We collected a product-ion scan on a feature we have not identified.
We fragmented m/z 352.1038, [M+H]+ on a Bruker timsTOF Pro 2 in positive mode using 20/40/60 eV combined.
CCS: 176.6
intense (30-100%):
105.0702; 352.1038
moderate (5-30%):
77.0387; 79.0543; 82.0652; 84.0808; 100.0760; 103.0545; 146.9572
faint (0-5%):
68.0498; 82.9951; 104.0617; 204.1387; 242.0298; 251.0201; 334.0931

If [M+H]+ is correct, the neutral compound is 352.1038 - 1.0073 = 351.0965 Da.
92 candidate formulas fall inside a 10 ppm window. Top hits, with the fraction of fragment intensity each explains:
C17H21NO3S2 +0.7 ppm, 100%
C12H22ClN5OS2 +3.1 ppm, 100%
C11H22N5O2PS2 +3.6 ppm, 100%
Fragment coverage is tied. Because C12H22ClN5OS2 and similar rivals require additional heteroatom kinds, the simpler C17H21NO3S2 is chosen (+0.7 ppm; RDBE 8).
Fragment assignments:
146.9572 C4H3O2S2+, loss of C13H19NO
105.0702 C8H9+, loss of C9H13NO3S2
104.0617 C8H8+, loss of C9H14NO3S2
103.0545 C8H7+, loss of C9H15NO3S2
100.0760 C5H10NO+, loss of C12H12O2S2
84.0808 C5H10N+, loss of C12H12O3S2; tetrahydropyridinium (piperidine type)
82.0652 C5H8N+, loss of C12H14O3S2
79.0543 C6H7+, loss of C11H15NO3S2
77.0387 C6H5+, loss of C11H17NO3S2; phenyl
Fragment-to-structure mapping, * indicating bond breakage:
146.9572 *S(=O)(=O)c1ccsc1
105.0702 *Cc1ccccc1C
104.0617 *Cc1ccccc1C
103.0545 *Cc1ccccc1C
Hence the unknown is Cc1ccccc1COC1CCN(S(=O)(=O)c2ccsc2)CC1, corresponding to C17H21NO3S2.
